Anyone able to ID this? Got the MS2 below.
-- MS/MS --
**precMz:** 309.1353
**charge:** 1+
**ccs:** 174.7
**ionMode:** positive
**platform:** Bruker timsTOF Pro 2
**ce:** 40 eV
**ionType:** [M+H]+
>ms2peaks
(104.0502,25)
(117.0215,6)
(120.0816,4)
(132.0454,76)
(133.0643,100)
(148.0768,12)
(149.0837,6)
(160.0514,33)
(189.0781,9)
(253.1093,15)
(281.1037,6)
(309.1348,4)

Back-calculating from [M+H]+, 309.1353 - 1.0073 yields a neutral mass of 308.1280 Da.
Elemental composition C17H16N4O2 (+2.3 ppm, RDBE 12), picked from 36 formulas within 10 ppm.
Fragment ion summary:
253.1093 C14H13N4O+, loss of C3H4O
189.0781 C9H9N4O+, loss of C8H8O
160.0514 C8H6N3O+, loss of C9H11NO
148.0768 C9H10NO+, loss of C8H7N3O
133.0643 C9H9O+, loss of C8H8N4O
132.0454 C8H6NO+, loss of C9H11N3O
104.0502 C7H6N+, loss of C10H11N3O2
Annotated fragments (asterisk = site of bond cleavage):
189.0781 *CN(*)C(=O)c1ccc2c(c1)nnn2C
160.0514 *C(=O)c1ccc2c(c1)nnn2C
148.0768 *N1CCOc2cc(C)ccc21
133.0643 *CCOc1cc(C)ccc1*
The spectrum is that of 7-methyl-4-(1-methyl-1H-1,2,3-benzotriazole-5-carbonyl)-3,4-dihydro-2H-1,4-benzoxazine, C17H16N4O2, SMILES Cc1ccc2c(c1)OCCN2C(=O)c1ccc2c(c1)nnn2C.
